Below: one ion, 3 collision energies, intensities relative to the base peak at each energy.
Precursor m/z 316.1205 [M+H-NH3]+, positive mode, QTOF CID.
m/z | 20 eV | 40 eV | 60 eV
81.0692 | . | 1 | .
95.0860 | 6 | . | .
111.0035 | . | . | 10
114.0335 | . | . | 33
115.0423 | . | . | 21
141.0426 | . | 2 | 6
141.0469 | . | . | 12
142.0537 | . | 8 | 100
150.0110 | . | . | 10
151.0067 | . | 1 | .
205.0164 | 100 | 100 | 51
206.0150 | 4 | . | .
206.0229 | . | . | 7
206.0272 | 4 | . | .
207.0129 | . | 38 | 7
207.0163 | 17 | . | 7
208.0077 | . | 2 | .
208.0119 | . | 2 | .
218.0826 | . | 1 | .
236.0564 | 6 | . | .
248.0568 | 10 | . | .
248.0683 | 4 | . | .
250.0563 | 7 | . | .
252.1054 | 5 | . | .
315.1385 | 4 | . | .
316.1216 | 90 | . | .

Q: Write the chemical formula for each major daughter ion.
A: 248.0568 C12H11ClN3O+, 205.0164 C10H6ClN2O+
Q: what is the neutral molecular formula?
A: C17H21ClN4O
Q: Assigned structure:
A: C1CCC(C(C)N)CN1C(=O)c1ccn(-c2cccc(Cl)c2)n1
